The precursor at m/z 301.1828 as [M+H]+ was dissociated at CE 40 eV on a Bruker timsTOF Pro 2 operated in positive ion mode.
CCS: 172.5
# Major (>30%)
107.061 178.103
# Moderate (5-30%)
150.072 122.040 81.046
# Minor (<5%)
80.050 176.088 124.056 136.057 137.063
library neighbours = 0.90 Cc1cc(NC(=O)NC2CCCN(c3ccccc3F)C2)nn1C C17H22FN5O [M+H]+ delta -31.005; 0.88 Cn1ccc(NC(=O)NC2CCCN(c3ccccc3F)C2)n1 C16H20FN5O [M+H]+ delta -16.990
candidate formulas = C16H28O3S (-1.3 ppm), C17H21FN4 (+1.7 ppm), C9H25FN6O2S (+3.8 ppm), C9H20N10O2 (-5.2 ppm), C12H24N6OS (+7.6 ppm); 18 CHNOPSFCl formulas within 10 ppm
formula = C17H21FN4
name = N-[(1-ethenyl-1H-pyrazol-4-yl)methyl]-1-(2-fluorophenyl)piperidin-3-amine
smiles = C=Cn1cc(CNC2CCCN(c3ccccc3F)C2)cn1
